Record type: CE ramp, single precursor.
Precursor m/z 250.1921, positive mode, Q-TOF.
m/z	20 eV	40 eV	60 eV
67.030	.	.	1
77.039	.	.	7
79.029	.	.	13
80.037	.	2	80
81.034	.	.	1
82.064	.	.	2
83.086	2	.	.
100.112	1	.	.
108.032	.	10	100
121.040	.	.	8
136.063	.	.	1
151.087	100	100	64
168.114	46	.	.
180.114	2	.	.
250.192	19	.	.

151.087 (C8H11N2O+) dominates at low energy and 108.032 (C5H4N2O+) at high energy.
{"adduct": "[M+H-H2O]+", "formula": "C14H25N3O2", "smiles": "c1(C(=O)NCC(C)(O)CCC)cc(CC(C)C)n[nH]1"}
